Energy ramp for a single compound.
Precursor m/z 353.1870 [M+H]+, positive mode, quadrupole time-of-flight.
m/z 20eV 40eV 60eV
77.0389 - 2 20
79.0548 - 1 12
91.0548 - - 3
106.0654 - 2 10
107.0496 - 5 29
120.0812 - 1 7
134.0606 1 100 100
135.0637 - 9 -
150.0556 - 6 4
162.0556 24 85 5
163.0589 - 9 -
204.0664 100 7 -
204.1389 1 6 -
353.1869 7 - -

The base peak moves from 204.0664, C11H10NO3+, at the lowest energy to 134.0606, C8H8NO+, at the highest.
Question: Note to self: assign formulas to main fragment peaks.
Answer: 204.0664 C11H10NO3+, 162.0556 C9H8NO2+, 134.0606 C8H8NO+, 107.0496 C7H7O+, 106.0654 C7H8N+, 79.0548 C6H7+, 77.0389 C6H5+
Question: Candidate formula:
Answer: C21H24N2O3
Question: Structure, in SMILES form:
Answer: C(=O)(CCN1C(=O)COc2ccccc21)N(C)c1ccc(C(C)C)cc1
Question: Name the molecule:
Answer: N-methyl-3-(3-oxo-3,4-dihydro-2H-1,4-benzoxazin-4-yl)-N-[4-(propan-2-yl)phenyl]propanamide
